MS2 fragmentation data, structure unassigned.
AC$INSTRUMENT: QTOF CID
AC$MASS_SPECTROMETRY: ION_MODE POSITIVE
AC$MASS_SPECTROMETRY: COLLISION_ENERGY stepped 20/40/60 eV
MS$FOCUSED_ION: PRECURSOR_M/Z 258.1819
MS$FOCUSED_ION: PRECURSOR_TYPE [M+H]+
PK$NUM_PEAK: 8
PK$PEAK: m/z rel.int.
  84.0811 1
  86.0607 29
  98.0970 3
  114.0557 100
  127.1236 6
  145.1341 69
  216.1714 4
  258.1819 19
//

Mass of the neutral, [M+H]+ basis: 258.1819 - 1.0073 = 257.1746 Da
Even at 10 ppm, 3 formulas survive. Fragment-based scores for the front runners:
C12H23N3O3 +2.7 ppm, 100%
C10H20FN7 -7.0 ppm, 4%
C12H23F4N -7.9 ppm, 0%
Assigning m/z 114.0557 as C5H8NO2+ works for C12H23N3O3; the same peak has no subformula in C10H20FN7.
The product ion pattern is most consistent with C12H23N3O3 (mass error +2.7 ppm, RDBE 3).
Fragment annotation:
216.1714 C10H22N3O2+, loss of ketene (C2H2O)
145.1341 C7H17N2O+, loss of C5H7NO2
127.1236 C7H15N2+, loss of C5H9NO3
114.0557 C5H8NO2+, loss of C7H16N2O
86.0607 C4H8NO+, loss of C8H16N2O2
Fragment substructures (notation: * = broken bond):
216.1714 *N(C)CC(=O)N1CCN(CC(C)O)CC1
145.1341 *N1CCN(CC(C)O)CC1
127.1236 *C(C)CN1CCN(*)CC1
114.0557 *C(=O)CN(C)C(C)=O
Everything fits CC(=O)N(C)CC(=O)N1CCN(CC(C)O)CC1, a C12H23N3O3 molecule.
